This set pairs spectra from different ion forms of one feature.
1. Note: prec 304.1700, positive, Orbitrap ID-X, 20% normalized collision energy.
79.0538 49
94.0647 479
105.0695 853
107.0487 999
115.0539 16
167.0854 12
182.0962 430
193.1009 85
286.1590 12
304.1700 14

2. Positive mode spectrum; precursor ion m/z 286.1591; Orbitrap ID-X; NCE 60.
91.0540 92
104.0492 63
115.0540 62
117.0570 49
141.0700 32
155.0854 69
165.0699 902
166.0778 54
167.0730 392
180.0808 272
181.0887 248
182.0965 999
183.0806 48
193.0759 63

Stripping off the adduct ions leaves 303.1627 from 304.1700 as [M+H]+; 303.1624 from 286.1591 as [M+H-H2O]+.
FORMULA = C21H21NO
FRAGMENTS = from the [M+H-H2O]+ precursor, 182.0965 C13H12N+; 181.0887 C13H11N+; 180.0808 C13H10N+; 165.0699 C13H9+; 91.0540 C7H7+
SMILES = OC(CC(Nc1ccccc1)c1ccccc1)c1ccccc1
NAME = 3-Anilino-1,3-diphenyl-1-propanol
